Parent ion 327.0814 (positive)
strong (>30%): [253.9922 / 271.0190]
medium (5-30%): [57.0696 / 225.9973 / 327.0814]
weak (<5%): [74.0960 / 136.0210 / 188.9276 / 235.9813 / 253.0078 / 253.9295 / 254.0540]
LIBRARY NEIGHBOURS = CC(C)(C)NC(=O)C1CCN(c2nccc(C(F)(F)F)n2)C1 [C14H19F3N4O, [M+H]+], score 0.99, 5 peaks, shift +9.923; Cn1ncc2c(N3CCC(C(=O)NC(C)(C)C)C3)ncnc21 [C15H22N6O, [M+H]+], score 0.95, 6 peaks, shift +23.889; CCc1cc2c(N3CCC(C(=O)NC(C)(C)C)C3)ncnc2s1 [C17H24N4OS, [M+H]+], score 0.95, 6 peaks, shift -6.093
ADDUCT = [M+H]+
FORMULA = C13H19BrN4O
FRAGMENTS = 271.0190 C9H12BrN4O+; 253.9922 C9H9BrN3O+; 225.9973 C8H9BrN3+
DIAGNOSTIC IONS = 57.0696 = butyl cation
GROUPS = amide; pyrrolidine; pyrimidine; aryl bromide
SMILES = CC(C)(C)NC(=O)C1CCN(c2ncc(Br)cn2)C1
INSTRUMENT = Orbitrap ID-X
COLLISION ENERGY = NCE 30
